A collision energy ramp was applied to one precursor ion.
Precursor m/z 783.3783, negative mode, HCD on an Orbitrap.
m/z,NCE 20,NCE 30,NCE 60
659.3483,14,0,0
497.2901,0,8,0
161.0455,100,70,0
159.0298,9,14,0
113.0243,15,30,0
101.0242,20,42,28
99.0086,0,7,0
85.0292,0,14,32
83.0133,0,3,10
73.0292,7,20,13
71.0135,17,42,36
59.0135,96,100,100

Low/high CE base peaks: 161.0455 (C6H9O5-) / 59.0135 (C2H3O2-).
Question: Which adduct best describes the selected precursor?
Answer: [M+HCOO]-
Question: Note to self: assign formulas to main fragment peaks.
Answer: 161.0455 C6H9O5-; 159.0298 C6H7O5-; 113.0243 C5H5O3-; 101.0242 C4H5O3-; 85.0292 C4H5O2-; 73.0292 C3H5O2-; 71.0135 C3H3O2-; 59.0135 C2H3O2-
Question: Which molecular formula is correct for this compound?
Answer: C38H58O14
Question: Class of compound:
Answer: Steroid lactones
Question: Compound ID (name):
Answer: Urechitoxin
Question: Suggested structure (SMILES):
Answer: COC1CC(OC2CCC3(C)C(CCC4C3CCC3(C)C(C5=CC(=O)OC5)C(OC(C)=O)CC43O)C2)OC(C)C1OC1OC(CO)C(O)C(O)C1O
